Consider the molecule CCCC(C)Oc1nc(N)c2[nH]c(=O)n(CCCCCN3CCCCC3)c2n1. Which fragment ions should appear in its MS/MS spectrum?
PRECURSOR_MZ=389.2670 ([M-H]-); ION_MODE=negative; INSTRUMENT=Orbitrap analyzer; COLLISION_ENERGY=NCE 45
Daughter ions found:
HIGH, > 30 %: [318.1792 [C15H22N6O2-]]
MID, 5–30 %: [79.0170, 121.0150, 122.0229, 178.0362 [C6H4N5O2-], 275.1737 [C14H21N5O-]]
LOW, ≤ 5 %: [41.9981 [CNO-], 192.0516 [C7H6N5O2-]]
